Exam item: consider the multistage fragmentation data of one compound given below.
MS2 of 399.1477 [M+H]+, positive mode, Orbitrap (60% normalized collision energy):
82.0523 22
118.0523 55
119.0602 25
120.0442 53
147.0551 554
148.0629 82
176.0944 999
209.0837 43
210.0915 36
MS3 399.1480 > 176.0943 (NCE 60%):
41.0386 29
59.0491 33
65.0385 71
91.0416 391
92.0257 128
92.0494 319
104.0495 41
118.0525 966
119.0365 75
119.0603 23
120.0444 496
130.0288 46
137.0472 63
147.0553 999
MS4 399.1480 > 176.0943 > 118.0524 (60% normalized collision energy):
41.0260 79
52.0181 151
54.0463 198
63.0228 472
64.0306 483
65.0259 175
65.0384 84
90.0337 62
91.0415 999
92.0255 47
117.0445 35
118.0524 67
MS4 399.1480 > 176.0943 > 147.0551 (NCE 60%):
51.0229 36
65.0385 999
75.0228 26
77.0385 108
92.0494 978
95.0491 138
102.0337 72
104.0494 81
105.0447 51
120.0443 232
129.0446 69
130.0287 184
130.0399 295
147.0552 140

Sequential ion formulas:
C20H23N4O3S+ -(C10H11N2O2S)-> C10H12N2O+ -(C3H6O)-> C7H6N2+
C20H23N4O3S+ -(C10H11N2O2S)-> C10H12N2O+ -(C2H5)-> C8H7N2O+
{"formula": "C20H22N4O3S", "smiles": "Cc1ccc(S(=O)(=O)Nc2ccccc2C(=O)NCCCn2ccnc2)cc1"}
